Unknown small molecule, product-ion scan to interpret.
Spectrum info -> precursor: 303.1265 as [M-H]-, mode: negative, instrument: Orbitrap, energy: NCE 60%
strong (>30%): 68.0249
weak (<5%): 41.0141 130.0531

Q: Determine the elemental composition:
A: C15H17FN4O2
Q: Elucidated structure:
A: O=C(O)C(c1ccccc1F)N1CCCC(n2cncn2)C1
